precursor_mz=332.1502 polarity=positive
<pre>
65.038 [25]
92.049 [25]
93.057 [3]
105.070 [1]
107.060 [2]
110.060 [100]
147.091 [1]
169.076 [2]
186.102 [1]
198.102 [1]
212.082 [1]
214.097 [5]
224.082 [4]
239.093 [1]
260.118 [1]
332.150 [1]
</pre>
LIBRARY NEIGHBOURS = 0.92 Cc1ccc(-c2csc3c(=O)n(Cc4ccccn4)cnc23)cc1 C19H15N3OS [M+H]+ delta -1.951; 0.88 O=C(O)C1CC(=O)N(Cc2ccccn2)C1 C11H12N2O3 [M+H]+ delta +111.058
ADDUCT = [M+H]+
FORMULA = C19H17N5O
GROUPS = benzene ring, pyridine, pyrazole, pyrimidine
SMILES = Cc1ccc(-n2ncc3c(=O)n(Cc4ccccn4)cnc32)c(C)c1
INSTRUMENT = Orbitrap ID-X
COLLISION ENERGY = NCE 60
